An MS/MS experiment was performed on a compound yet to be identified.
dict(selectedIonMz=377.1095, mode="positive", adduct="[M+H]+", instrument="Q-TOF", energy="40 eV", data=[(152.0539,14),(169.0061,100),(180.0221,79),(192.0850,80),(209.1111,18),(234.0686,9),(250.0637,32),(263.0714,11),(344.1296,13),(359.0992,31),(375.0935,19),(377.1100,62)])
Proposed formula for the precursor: C19H22ClN2O2S+. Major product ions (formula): 250.0637 C13H13ClNO2+; 192.0850 C11H14NS+; 180.0221 C9H7ClNO+. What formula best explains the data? C19H21ClN2O2S. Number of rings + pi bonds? 10. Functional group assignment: carboxylic acid; tertiary amine; benzene ring; piperidine; thiazole; aryl chloride. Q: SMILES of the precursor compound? O=C(O)c1cccc(Cl)c1CN1CCC(c2nc3c(s2)CCC3)CC1.
